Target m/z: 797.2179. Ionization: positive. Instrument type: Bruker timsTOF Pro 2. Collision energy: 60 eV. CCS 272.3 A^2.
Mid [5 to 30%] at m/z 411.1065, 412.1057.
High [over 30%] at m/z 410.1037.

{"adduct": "[2M+Na]+", "formula": "C20H21NO5S"}
